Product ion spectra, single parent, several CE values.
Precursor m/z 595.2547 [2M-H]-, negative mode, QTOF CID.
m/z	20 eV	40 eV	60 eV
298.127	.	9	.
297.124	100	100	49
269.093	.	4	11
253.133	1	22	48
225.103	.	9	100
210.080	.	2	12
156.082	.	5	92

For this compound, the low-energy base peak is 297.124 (C17H17N2O3-) and the high-energy base peak is 225.103 (C14H13N2O-).
{"fragments": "297.124 C17H17N2O3-; 269.093 C15H13N2O3-; 253.133 C16H17N2O-; 225.103 C14H13N2O-; 210.080 C13H10N2O-; 156.082 C11H10N-", "formula": "C17H18N2O3", "smiles": "Cc1ccc2cc(C(=O)NC3(C(=O)O)CCC3)c(C)nc2c1"}
